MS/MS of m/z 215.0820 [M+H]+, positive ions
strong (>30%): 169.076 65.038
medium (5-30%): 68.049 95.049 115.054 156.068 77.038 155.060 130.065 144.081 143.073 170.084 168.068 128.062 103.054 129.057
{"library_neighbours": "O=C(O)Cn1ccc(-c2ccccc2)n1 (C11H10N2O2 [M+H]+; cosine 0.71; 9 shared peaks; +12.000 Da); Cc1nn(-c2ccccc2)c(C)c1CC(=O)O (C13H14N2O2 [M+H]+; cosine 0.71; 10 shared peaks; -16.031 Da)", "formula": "C12H10N2O2", "precursor_ion": "C12H11N2O2+", "fragments": "170.084 C11H10N2+, 169.076 C11H9N2+, 168.068 C11H8N2+, 156.068 C10H8N2+, 155.060 C10H7N2+, 95.049 C6H7O+, 77.038 C6H5+", "neutral_losses": "CH2O2 (formic acid (or H2O + CO)) to 169.076", "rdbe": "9", "smiles": "Cc1ccc(-c2ccc(C(=O)O)cc2)nn1", "name": "4-(6-METHYLPYRIDAZIN-3-YL)BENZOIC ACID", "instrument": "Orbitrap ID-X", "collision_energy": "NCE 60"}
